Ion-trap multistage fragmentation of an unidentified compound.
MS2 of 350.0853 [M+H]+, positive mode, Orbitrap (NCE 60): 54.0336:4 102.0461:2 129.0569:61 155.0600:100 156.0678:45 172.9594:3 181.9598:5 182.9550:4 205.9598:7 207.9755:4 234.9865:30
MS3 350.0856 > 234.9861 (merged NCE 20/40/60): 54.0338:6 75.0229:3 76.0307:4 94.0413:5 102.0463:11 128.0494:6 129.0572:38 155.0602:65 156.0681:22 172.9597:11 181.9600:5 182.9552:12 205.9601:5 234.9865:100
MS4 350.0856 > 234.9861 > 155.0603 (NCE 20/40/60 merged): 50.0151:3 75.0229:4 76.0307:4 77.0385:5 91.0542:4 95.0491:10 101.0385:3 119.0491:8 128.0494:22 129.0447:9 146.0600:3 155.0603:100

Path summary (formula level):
C16H21BrN3O+ -(C6H13NO)-> C10H8BrN2+ -(BrH)-> C10H7N2+
Formula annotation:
C16H20BrN3O
Annotated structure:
CCC1CN(Cc2cnn(-c3ccc(Br)cc3)c2)CC1O
